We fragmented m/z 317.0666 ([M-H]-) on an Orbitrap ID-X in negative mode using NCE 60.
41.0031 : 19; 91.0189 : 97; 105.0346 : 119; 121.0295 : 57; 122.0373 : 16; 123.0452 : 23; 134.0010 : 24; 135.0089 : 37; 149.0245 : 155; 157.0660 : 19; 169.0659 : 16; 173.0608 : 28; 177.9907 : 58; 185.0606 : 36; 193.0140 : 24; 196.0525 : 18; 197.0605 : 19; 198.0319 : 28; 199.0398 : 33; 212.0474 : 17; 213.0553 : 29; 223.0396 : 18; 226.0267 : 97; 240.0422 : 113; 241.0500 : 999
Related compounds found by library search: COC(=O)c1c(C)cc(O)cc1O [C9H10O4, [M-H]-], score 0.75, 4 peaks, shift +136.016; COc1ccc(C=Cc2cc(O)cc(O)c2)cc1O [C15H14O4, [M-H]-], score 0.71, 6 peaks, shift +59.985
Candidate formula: C16H14O7
Functional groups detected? ester, ketone, phenol, methoxy, benzene ring
Best-matching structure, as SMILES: c1(C(=O)c2c(O)cc(C)cc2O)c(O)cc(O)cc1C(=O)OC
Which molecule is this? methyl 2-(2,6-dihydroxy-4-methylbenzoyl)-3,5-dihydroxybenzoate
Occurrence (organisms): Aspergillus wentii
